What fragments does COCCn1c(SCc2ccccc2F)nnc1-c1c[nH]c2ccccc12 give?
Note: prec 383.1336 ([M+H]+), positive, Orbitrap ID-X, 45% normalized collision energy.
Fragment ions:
59.0491 (13.1)
109.0447 (43.2)
143.0605 (2.7)
216.0465 (100.0)
325.0917 (9.2)
383.1335 (8.1)
